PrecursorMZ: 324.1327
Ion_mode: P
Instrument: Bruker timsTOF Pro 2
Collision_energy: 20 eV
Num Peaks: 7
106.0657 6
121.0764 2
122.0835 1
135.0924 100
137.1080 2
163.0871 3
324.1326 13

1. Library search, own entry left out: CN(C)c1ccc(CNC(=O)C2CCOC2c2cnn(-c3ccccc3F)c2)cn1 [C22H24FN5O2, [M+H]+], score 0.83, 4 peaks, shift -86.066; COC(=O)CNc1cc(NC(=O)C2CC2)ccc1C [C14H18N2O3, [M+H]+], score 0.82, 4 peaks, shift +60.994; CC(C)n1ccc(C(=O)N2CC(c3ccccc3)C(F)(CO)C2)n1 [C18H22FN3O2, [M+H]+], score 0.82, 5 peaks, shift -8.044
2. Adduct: [M+H]+
3. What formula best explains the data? C16H16F3N3O
4. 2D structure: O=C(CN1CCn2cccc2C1)Nc1ccc(C(F)(F)F)cc1
5. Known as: 2-{1H,2H,3H,4H-pyrrolo[1,2-a]pyrazin-2-yl}-N-[4-(trifluoromethyl)phenyl]acetamide
